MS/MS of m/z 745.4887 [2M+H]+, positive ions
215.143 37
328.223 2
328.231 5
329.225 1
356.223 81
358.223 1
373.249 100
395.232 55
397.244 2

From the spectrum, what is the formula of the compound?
C22H32N2O3
Top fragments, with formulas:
373.249 C22H33N2O3+; 356.223 C22H30NO3+; 215.143 C15H19O+
Compute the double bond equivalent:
8
What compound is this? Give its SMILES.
CC1(C)CCC(C)(C)c2cc(C(=O)NCC3(C(N)=O)CCOCC3)ccc21
Instrument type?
Bruker timsTOF Pro 2
Which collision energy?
20/40/60 eV combined
CCS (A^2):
282.5
